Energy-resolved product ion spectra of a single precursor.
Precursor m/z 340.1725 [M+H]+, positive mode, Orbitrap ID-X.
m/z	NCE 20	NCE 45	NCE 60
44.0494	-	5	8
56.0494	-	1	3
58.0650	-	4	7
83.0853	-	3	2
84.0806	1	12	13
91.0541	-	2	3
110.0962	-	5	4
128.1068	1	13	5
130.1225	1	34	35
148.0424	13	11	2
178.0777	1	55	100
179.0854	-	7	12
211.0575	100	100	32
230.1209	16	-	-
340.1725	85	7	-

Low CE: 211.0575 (C14H11S+) most intense. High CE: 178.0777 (C14H10+) most intense.
Q: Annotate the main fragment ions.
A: 211.0575 C14H11S+, 179.0854 C14H11+, 178.0777 C14H10+, 130.1225 C7H16NO+, 128.1068 C7H14NO+, 84.0806 C5H10N+
Q: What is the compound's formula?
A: C21H25NOS
Q: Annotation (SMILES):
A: CN1CCCC(OC2c3ccccc3CSc3ccccc32)CC1
